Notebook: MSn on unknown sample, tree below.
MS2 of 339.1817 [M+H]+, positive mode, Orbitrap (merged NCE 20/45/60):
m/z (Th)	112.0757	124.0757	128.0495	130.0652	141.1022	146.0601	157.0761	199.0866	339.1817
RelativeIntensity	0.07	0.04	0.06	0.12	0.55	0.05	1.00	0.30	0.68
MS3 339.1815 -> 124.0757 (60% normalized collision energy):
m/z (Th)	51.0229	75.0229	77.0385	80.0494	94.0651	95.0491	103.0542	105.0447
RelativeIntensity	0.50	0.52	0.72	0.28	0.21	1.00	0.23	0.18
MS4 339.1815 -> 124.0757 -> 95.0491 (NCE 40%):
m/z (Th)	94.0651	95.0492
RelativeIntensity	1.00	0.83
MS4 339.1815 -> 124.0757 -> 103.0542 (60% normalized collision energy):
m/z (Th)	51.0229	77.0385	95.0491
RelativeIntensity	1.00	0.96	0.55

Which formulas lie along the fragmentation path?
C19H23N4O2+ -(C12H13N3O)-> C7H10NO+ -(CH3N)-> C6H7O+
1. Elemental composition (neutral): C19H22N4O2
2. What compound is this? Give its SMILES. O=C1CC2(CCN(C(=O)CCc3cnn(-c4ccccc4)c3)C2)CN1
